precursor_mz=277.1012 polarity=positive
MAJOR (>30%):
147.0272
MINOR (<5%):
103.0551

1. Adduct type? [M+H]+
2. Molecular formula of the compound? C14H16N2O2S
3. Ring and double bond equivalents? 8
4. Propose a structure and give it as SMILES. NC(=O)C1COCCN1Cc1csc2ccccc12
5. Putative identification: 4-[(1-benzothiophen-3-yl)methyl]morpholine-3-carboxamide
6. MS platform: Bruker timsTOF Pro 2
7. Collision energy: 40 eV
8. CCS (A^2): 161.4
